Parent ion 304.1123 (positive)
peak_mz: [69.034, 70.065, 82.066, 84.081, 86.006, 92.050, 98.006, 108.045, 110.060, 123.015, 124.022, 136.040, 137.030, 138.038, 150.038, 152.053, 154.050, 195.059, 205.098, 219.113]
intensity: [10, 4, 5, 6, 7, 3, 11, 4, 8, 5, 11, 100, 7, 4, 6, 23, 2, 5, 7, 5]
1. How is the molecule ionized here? [M+H]+
2. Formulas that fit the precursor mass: C15H17N3O2S (+2.9 ppm), C11H17N3O7 (-5.4 ppm), C10H17F4N3OS (+7.2 ppm), C10H15F2N7S (-9.1 ppm), C12H18F5NS (-9.9 ppm); 44 CHNOPSFCl formulas within 10 ppm
3. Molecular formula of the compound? C15H17N3O2S
4. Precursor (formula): C15H18N3O2S+
5. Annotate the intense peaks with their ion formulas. 152.053 C8H10NS+, 136.040 C7H6NO2+, 124.022 C6H6NS+
6. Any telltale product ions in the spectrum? 84.081 = tetrahydropyridinium (piperidine type)
7. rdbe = 9
8. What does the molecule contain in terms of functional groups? amide, piperidine, thiazole
9. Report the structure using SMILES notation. O=C(c1cc(C2CC2)on1)N1CCCCC1c1nccs1
10. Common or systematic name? 1-(5-cyclopropyl-1,2-oxazole-3-carbonyl)-2-(1,3-thiazol-2-yl)piperidine
11. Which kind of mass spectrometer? Bruker timsTOF Pro 2
12. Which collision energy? 40 eV
13. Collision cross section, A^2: 170.3
